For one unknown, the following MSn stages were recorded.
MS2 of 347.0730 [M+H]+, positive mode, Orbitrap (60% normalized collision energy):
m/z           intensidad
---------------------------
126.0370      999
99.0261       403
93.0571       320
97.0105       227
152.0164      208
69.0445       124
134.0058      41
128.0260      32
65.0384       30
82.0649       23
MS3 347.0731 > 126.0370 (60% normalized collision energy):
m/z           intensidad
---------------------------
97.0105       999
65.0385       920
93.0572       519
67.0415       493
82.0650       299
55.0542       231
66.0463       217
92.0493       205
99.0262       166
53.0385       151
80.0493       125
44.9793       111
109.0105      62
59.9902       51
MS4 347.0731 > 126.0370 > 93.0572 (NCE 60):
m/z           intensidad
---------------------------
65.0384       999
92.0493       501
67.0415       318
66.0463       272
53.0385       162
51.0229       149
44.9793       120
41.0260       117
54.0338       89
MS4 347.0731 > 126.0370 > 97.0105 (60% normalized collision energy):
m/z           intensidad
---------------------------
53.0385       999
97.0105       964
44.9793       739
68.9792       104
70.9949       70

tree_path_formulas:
C16H16ClN4OS+ -(C10H8ClN3O)-> C6H8NS+ -(HS)-> C6H7N+
C16H16ClN4OS+ -(C10H8ClN3O)-> C6H8NS+ -(CH3N)-> C5H5S+
FORMULA: C16H15ClN4OS
SMILES: O=C(NCC(c1ccsc1)n1cccn1)Nc1ccccc1Cl
